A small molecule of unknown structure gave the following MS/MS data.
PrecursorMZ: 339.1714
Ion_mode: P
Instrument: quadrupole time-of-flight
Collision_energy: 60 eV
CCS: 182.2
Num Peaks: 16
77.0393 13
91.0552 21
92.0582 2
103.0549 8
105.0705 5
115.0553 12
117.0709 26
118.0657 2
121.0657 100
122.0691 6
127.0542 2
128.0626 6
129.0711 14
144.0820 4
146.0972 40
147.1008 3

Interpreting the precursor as [M+H]+ gives M = 339.1714 - 1.0073, i.e. 338.1641 Da.
The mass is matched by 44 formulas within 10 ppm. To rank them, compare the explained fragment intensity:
C17H23FN2O4 -0.2 ppm, 99%
C20H22N2O3 +3.2 ppm, 99%
C17H26N2O3S -6.8 ppm, 99%
C14H23N6O2P +6.2 ppm, 98%
C13H19FN8O2 +7.8 ppm, 98%
Candidate C20H22N2O3 preferred (+3.2 ppm, RDBE 11); candidates such as C17H23FN2O4 achieve the same coverage only with more heteroatom kinds.
Assigned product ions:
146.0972 C10H12N+, loss of C10H11NO3
129.0711 C10H9+, loss of C10H14N2O3
128.0626 C10H8+, loss of C10H15N2O3
121.0657 C8H9O+, loss of C12H14N2O2
117.0709 C9H9+, loss of C11H14N2O3
115.0553 C9H7+, loss of C11H16N2O3
103.0549 C8H7+, loss of C12H16N2O3
91.0552 C7H7+, loss of C13H16N2O3; benzyl/tropylium
77.0393 C6H5+, loss of C14H18N2O3; phenyl
Structural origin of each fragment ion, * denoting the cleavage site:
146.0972 *N1CCC(*)(c2ccccc2)C1
121.0657 *Cc1ccc(O)cc1C
103.0549 *Cc1ccc(*)cc1C
91.0552 *c1ccc(*)c(C)c1
Structure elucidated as Cc1cc(O)ccc1CC(=O)N1CCC(C(N)=O)(c2ccccc2)C1; its formula is C20H22N2O3.
